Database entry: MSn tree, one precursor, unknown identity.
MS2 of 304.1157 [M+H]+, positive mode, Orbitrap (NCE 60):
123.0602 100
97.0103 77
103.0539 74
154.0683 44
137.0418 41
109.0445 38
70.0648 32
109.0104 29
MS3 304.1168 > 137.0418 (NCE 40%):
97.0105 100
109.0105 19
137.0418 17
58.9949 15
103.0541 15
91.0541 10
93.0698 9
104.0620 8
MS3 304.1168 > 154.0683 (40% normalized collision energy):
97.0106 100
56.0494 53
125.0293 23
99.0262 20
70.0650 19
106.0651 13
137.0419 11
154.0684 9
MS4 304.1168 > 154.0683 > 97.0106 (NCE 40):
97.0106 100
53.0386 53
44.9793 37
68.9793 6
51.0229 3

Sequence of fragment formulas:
C17H19FNOS+ -(C9H10FNO)-> C8H9S+
C17H19FNOS+ -(C9H7FO)-> C8H12NS+ -(C3H7N)-> C5H5S+
1. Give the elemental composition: C17H18FNOS
2. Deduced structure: O=C(CCc1ccccc1F)NCC1(c2ccsc2)CC1
